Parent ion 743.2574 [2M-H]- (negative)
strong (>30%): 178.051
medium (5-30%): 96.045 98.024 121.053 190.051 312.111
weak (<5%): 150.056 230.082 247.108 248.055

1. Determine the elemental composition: C19H20N2O6
2. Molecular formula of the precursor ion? C38H39N4O12-
3. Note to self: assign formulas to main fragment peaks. 190.051 C10H8NO3-; 178.051 C9H8NO3-; 98.024 C4H4NO2-
4. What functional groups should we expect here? carboxylic acid; amide; lactam; methoxy; benzene ring; furan
5. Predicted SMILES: COc1ccc(C)cc1N1CC(C(=O)NCc2ccc(C(=O)O)o2)CC1=O
6. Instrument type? Bruker timsTOF Pro 2
7. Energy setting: 60 eV
8. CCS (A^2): 265.0
